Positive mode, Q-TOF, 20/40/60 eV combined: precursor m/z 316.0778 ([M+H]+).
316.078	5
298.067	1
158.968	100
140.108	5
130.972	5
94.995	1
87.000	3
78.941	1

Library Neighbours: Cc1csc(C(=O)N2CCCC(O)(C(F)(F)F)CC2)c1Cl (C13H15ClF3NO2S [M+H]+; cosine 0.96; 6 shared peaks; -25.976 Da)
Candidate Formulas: C14H18ClNO3S (+3.0 ppm), C11H16ClF2NO5 (+6.4 ppm), C15H13N3O3S (+8.8 ppm); 60 CHNOPSFCl formulas within 10 ppm
Formula: C14H18ClNO3S
Groups: carboxylic acid; amide; piperidine; thiophene; aryl chloride
Smiles: Cc1csc(C(=O)N2CCCCC2CCC(=O)O)c1Cl
